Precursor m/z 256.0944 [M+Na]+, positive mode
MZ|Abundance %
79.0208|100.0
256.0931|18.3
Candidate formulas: C13H15NO3 (-0.1 ppm), C6H15N7OS (-3.0 ppm), C7H16N5O2P (+4.4 ppm), C10H16FNO4 (-5.0 ppm); 6 CHNOPSFCl formulas within 5 ppm
So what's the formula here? C13H15NO3
Instrument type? Orbitrap ID-X
Collision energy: NCE 30%
